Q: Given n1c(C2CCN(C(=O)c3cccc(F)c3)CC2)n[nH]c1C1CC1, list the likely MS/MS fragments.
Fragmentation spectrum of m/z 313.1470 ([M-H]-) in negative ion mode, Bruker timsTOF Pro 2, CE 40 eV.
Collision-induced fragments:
313.1459 11
174.1042 22
162.1037 100
147.0798 17
138.0368 18
Ion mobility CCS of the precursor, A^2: 182.4
